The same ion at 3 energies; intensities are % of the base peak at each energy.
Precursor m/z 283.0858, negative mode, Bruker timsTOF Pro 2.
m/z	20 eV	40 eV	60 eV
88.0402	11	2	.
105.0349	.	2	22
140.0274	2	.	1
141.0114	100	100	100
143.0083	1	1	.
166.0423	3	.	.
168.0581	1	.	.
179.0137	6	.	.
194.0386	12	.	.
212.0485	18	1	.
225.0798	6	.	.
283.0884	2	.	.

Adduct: [M-H]-
Fragments: 212.0485 C10H11ClNO2-, 194.0386 C10H9ClNO-, 141.0114 C7H6ClO-, 105.0349 C7H5O-
Formula: C13H17ClN2O3
Smiles: C(Oc1ccc(Cl)cc1C)C(=O)NC(C)C(=O)NC
Name: 2-[2-(4-chloro-2-methylphenoxy)acetamido]-N-methylpropanamide
